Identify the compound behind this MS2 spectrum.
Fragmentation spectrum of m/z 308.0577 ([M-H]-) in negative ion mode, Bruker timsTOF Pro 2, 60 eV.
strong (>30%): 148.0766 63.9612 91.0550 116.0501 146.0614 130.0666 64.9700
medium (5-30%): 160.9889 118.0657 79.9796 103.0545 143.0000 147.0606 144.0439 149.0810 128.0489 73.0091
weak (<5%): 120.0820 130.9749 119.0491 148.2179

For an [M-H]- ion, the uncharged species has mass 308.0577 + 1.0073 = 309.0650 Da.
There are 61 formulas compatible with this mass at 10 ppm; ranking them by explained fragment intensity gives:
C9H16ClN5O3S -4.1 ppm, 100%
C12H14F3NO3S +1.1 ppm, 98%
C10H11N7O3S +1.8 ppm, 98%
Fragment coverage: C12H14F3NO3S equals C9H16ClN5O3S. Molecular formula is C12H14F3NO3S (+1.1 ppm, RDBE 5).
Explained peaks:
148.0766 C9H10NO-, loss of C3H3F3O2S
146.0614 C9H8NO-, loss of C3H5F3O2S
116.0501 C8H6N-, loss of C4H7F3O3S
91.0550 C7H7-, loss of C5H6F3NO3S
63.9612 O2S-, loss of C12H13F3NO
Product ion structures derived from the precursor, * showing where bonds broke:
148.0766 *NC1c2ccccc2CC1O
146.0614 *NC1c2ccccc2CC1O
91.0550 *Cc1ccccc1*
The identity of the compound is O=S(=O)(CCC(F)(F)F)NC1c2ccccc2CC1O, formula C12H14F3NO3S.
